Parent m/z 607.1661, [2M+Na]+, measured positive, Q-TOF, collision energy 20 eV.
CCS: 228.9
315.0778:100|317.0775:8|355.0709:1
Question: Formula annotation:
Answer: C14H16N2O3S
